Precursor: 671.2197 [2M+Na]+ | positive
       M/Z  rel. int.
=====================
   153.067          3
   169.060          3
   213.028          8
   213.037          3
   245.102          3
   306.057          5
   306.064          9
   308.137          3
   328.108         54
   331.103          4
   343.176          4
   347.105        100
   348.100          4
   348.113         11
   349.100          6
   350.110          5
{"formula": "C15H20N2O4S", "rdbe": "7", "smiles": "C=CCOc1ccccc1CNC(=O)NC1CCS(=O)(=O)C1", "instrument": "Bruker timsTOF Pro 2", "collision_energy": "40 eV", "ccs": "247.0"}
